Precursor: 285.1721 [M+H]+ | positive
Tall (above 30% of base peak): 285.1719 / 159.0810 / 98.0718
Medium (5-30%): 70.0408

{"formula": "C16H20N4O", "smiles": "CCn1nncc1CNC(C)c1oc2ccccc2c1C", "instrument": "Bruker timsTOF Pro 2", "collision_energy": "20 eV", "ccs": "162.3"}
